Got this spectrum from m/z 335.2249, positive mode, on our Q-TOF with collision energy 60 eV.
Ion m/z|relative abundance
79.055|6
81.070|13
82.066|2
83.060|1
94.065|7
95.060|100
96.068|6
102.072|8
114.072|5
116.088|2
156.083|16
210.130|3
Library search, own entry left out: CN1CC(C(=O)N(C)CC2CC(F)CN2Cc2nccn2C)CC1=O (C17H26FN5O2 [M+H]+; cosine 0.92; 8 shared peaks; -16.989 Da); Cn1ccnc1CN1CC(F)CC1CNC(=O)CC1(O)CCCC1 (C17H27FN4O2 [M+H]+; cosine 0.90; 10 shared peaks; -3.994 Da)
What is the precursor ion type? [M+H]+
Based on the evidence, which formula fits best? C18H27FN4O
Proposed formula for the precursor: C18H28FN4O+
Inferred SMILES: CN(CC1CC(F)CN1Cc1nccn1C)C(=O)C1CC=CCC1
